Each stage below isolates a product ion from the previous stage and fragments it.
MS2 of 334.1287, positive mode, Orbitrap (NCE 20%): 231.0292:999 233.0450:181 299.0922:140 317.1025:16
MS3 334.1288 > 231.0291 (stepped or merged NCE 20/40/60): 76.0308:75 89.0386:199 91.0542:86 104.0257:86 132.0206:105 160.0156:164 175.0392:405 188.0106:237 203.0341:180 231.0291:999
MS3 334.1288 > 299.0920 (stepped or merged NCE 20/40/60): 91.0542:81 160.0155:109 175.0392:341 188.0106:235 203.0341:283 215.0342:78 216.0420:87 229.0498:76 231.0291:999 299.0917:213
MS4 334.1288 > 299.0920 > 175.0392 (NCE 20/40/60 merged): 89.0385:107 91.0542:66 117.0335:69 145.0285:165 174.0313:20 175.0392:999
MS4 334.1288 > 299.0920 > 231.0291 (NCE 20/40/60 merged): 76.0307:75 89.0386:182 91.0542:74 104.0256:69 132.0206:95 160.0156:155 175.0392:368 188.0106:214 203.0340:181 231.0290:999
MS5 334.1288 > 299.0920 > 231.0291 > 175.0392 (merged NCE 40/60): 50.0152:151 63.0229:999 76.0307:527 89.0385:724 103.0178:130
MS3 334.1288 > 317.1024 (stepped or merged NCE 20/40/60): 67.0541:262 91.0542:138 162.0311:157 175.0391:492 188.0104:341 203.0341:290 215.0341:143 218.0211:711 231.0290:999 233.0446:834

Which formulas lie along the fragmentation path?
C17H20NO6+ -(C5H13NO)-> C12H7O5+
C17H20NO6+ -(H5NO)-> C17H15O5+ -(C7H8O2)-> C10H7O3+
C17H20NO6+ -(H5NO)-> C17H15O5+ -(C5H8)-> C12H7O5+ -(C2O2)-> C10H7O3+
C17H20NO6+ -(H3N)-> C17H17O6+
{"adduct": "[M+NH4]+", "formula": "C17H16O6", "np_class": "Shikimates and Phenylpropanoids / Coumarins / Furocoumarins", "smiles": "c12ccoc1c(OC)c1oc(=O)ccc1c2OCC(O)C(=C)C", "name": "Apaensin", "reported_from": "Angelica dahurica"}
